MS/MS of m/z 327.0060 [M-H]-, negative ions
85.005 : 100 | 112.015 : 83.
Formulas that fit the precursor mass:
C12H10Cl2N4O3 (+0.9 ppm), C7H15ClF2N2O4S2 (+0.9 ppm), C9H11Cl2FN4O4 (-2.6 ppm), C14H6FN4O3P (-8.8 ppm), C10H11F3N2O3S2 (-9.3 ppm); 117 CHNOPSFCl formulas within 10 ppm
Provide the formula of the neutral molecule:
C12H10Cl2N4O3
Annotated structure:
O=C(NCCc1cccc(Cl)c1Cl)c1n[nH]cc1[N+](=O)[O-]
MS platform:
Bruker timsTOF Pro 2
CE:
40 eV
Collision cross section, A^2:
170.8
